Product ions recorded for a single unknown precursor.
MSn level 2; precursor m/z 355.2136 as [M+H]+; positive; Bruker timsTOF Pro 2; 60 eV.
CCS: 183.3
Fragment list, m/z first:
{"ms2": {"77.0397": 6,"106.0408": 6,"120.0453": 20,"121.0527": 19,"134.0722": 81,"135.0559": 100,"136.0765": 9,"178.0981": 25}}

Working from [M+H]+: M = 355.2136 - 1.0073 = 354.2063 Da.
Of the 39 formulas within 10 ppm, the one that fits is C20H26N4O2 (+2.1 ppm, RDBE 10).
Formulas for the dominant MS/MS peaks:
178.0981 C9H12N3O+, loss of C11H15NO
136.0765 C8H10NO+, loss of C12H17N3O
135.0559 C7H7N2O+, loss of C13H20N2O
134.0722 C7H8N3+, loss of C13H19NO2
120.0453 C7H6NO+, loss of C13H21N3O
Q: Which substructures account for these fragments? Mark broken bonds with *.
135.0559 *C(=O)c1n[nH]c2c1CCC2
120.0453 *N(*)c1ccccc1OC
Our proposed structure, n1[nH]c2c(c1C(=O)N1CCN(c3ccccc3OC)CCC1C)CCC2, matches the formula C20H26N4O2.
Similar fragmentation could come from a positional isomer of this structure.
